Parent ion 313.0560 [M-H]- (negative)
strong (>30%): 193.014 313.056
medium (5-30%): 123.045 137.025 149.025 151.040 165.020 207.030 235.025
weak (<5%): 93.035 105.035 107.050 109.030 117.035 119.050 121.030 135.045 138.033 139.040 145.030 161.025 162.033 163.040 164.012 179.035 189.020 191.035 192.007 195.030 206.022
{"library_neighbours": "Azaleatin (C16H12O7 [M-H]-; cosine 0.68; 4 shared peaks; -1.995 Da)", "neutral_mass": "314.0638", "formula": "C13H14O9", "fragments": "235.025 C11H7O6-, 207.030 C10H7O5-, 193.014 C9H5O5-, 165.020 C8H5O4-, 151.040 C8H7O3-, 149.025 C8H5O3-, 137.025 C7H5O3-, 123.045 C7H7O2-", "rdbe": "7", "class": "Benzenoids / Benzene and substituted derivatives", "np_class": "Shikimates and Phenylpropanoids; Coumarins; Isocoumarins", "smiles": "C1(O)C(O)C(CO)OC2c3c(cc(O)c(O)c3O)C(=O)OC21", "name": "Norbergenin", "instrument": "Orbitrap ID-X", "collision_energy": "stepped or merged NCE 20/30/45/60"}
